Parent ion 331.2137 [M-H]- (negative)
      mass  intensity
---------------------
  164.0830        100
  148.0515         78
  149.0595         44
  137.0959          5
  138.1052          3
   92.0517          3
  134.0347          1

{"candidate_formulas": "C18H36OS2 (+0.7 ppm), C18H28N4O2 (-0.8 ppm), C11H28N10S (-2.8 ppm), C18H33FO2S (+7.4 ppm); 13 CHNOPSFCl formulas within 10 ppm", "formula": "C18H28N4O2", "fragments": "164.0830 C8H10N3O-; 138.1052 C7H12N3-", "groups": "urea; furan; pyrazole", "smiles": "N(C)(Cc1ccoc1)C(=O)Nc1cc(C(C)(C)C)nn1C(C)(C)C", "name": "1-(1,3-di-tert-butyl-1H-pyrazol-5-yl)-3-[(furan-3-yl)methyl]-3-methylurea", "instrument": "Bruker timsTOF Pro 2", "collision_energy": "60 eV", "ccs": "189.8"}
